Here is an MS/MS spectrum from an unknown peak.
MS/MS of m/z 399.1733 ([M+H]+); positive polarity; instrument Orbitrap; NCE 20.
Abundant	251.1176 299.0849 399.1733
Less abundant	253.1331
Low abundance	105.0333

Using [M+H]+, the arithmetic 399.1733 - 1.0073 gives 398.1660 Da for M.
Searched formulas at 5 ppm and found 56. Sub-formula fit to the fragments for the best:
C12H24F2N8O3S 0.0 ppm, 100%
C22H26N2O3S -1.0 ppm, 100%
C13H28FN6O3PS -1.3 ppm, 100%
C20H20F2N6O -1.6 ppm, 100%
C15H23FN8O2S +2.9 ppm, 100%
Spectrum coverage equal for C22H26N2O3S and C20H20F2N6O. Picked C22H26N2O3S, -1.0 ppm, RDBE 11.
Explained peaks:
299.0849 C16H15N2O2S+, loss of C6H12O
253.1331 C16H17N2O+, loss of C6H10O2S
251.1176 C16H15N2O+, loss of C6H12O2S
Matched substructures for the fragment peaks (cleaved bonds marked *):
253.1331 *Nc1ccc2c(c1)N(C(=O)c1ccccc1)CCC2
251.1176 *Nc1ccc2c(c1)N(C(=O)c1ccccc1)CCC2
Spectrum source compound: O=C(c1ccccc1)N1CCCc2ccc(NS(=O)(=O)C3CCCCC3)cc21, C22H26N2O3S.
